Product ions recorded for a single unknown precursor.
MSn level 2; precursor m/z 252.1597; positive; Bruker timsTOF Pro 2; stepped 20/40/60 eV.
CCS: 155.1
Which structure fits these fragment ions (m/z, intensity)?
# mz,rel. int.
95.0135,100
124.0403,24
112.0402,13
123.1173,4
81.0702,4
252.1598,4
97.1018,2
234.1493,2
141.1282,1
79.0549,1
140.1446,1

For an [M+H]+ ion, the uncharged species has mass 252.1597 - 1.0073 = 251.1524 Da.
The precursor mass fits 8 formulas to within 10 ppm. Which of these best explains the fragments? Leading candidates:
C14H21NO3 +1.1 ppm, 100%
C9H22ClN5O +4.5 ppm, 94%
C12H18FN5 -8.8 ppm, 9%
Note: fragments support C14H21NO3 best. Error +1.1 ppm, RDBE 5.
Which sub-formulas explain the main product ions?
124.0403 C6H6NO2+, loss of C8H16O
123.1173 C9H15+, loss of C5H7NO3
112.0402 C5H6NO2+, loss of C9H16O
95.0135 C5H3O2+, loss of C9H19NO
81.0702 C6H9+, loss of C8H13NO3
Explained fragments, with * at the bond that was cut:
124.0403 *CNC(=O)c1ccco1
112.0402 *NC(=O)c1ccco1
95.0135 *C(=O)c1ccco1
ID: CC(C)(C)C1OCCC1CNC(=O)c1ccco1  FORMULA: C14H21NO3
